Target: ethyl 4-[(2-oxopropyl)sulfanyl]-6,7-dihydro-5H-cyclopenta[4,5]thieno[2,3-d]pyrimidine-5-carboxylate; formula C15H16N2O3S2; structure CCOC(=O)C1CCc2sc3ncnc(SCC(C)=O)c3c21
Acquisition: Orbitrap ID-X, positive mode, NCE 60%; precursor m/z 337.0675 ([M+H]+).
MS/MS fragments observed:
# High [above 30% of base peak]
205.996 / 263.030
# Mid [5-30%]
187.032 / 207.004 / 221.020
# Low [below 5%]
178.985 / 220.012 / 230.051
